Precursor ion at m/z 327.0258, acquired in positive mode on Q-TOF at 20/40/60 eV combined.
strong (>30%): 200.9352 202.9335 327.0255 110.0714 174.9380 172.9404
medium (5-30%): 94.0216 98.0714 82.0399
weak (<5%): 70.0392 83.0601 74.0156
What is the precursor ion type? [M+H]+. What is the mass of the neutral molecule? 326.0179. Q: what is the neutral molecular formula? C12H12BrFN4O. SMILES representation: CCn1cnnc1CNC(=O)c1cc(Br)ccc1F.
